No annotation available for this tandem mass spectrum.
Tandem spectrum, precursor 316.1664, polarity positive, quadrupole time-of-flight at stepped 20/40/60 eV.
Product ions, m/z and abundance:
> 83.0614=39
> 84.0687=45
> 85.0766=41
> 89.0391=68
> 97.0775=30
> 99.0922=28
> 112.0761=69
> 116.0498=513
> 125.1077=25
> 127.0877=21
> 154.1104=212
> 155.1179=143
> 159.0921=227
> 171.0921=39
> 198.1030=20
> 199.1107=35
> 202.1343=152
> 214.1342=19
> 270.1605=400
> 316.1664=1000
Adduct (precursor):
[M+H]+
Which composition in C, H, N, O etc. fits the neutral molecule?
C17H21N3O3
Structural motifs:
carboxylic acid; tertiary amine; nitrile; benzene ring; piperazine
Putative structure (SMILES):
N#Cc1cccc(CN2CCN(C3(C(=O)O)CCOC3)CC2)c1
